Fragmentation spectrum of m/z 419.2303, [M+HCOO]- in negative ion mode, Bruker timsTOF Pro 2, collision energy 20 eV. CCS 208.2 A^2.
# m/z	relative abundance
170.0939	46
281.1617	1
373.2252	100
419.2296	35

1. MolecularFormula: C20H30N4O3
2. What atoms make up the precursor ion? C21H31N4O5-
3. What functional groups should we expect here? lactam, tertiary amine, urea, benzene ring, morpholine
4. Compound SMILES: CN1CC(NC(=O)NC(Cc2ccccc2)CN2CCOCC2)CCC1=O
5. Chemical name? 3-(1-methyl-6-oxopiperidin-3-yl)-1-[1-(morpholin-4-yl)-3-phenylpropan-2-yl]urea
